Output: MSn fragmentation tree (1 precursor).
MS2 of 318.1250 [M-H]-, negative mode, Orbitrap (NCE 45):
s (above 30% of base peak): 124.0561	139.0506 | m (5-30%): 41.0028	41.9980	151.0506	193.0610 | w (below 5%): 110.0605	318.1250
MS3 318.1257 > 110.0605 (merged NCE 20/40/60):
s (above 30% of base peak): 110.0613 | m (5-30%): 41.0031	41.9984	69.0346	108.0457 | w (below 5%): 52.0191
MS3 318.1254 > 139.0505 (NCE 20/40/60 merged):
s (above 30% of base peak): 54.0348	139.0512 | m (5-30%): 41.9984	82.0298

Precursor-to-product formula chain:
C16H17FN3O3- -(C10H10FNO)-> C6H7N2O2-
Give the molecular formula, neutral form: C16H18FN3O3. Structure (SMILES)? Cc1ccc(NC(=O)CCc2c(C)[nH]c(=O)n(C)c2=O)cc1F.
